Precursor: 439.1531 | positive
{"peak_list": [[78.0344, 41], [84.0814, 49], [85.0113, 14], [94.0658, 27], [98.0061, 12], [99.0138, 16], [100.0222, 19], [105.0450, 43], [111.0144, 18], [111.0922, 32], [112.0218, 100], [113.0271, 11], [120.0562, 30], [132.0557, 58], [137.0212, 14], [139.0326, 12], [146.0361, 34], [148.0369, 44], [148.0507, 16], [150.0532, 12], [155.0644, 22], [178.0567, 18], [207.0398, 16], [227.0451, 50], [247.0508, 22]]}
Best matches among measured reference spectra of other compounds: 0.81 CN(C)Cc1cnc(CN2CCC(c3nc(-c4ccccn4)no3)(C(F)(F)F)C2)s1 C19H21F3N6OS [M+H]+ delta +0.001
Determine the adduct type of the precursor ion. [M+H]+
Mass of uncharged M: 438.1450
Which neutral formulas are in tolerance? C19H21F3N6OS (+2.0 ppm), C23H28ClFO3S (+6.1 ppm), C22H24F2O7 (-7.3 ppm); 255 CHNOPSFCl formulas within 10 ppm
Predicted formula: C19H21F3N6OS
Give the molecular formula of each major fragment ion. 227.0451 C10H9F2N2S+; 132.0557 C7H6N3+; 112.0218 C5H6NS+
From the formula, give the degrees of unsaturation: 11
Substructure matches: tertiary amine, pyridine, pyrrolidine, thiazole, trifluoromethyl
Assigned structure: CN(C)Cc1cnc(CN2CCC(c3nc(-c4cccnc4)no3)(C(F)(F)F)C2)s1
MS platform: Bruker timsTOF Pro 2
Energy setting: 60 eV
CCS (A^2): 191.2
